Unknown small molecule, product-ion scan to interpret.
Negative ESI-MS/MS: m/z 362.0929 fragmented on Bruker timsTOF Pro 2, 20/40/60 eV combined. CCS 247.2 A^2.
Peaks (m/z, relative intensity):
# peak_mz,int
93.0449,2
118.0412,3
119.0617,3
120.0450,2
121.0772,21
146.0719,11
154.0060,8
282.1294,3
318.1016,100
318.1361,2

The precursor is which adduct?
[M-H]-
Neutral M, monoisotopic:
363.0986
Elemental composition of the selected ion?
C17H17ClN3O4-
Major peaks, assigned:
318.1016 C16H17ClN3O2-; 146.0719 C8H8N3-; 121.0772 C7H9N2-
What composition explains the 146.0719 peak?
C8H8N3-
Which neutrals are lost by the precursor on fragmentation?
CO2 (carbon dioxide) to 318.1016
Proposed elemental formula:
C17H18ClN3O4
Unsaturation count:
10
What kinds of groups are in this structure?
carboxylic acid, amide, methoxy, benzene ring, pyrazole, aryl chloride
Proposed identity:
2-(3-chloro-4-methoxyphenyl)-2-({4H,5H,6H,7H-pyrazolo[1,5-a]pyridin-3-yl}formamido)acetic acid
Resolved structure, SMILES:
C1CCCn2ncc(C(=O)NC(C(=O)O)c3ccc(OC)c(Cl)c3)c21
